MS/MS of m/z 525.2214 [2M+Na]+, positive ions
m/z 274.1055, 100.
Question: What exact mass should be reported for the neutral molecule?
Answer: 251.1158
Question: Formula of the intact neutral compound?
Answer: C13H17NO4
Question: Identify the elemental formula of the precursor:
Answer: C26H34N2NaO8+
Question: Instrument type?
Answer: Bruker timsTOF Pro 2
Question: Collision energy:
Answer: 20 eV
Question: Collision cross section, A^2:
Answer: 233.0
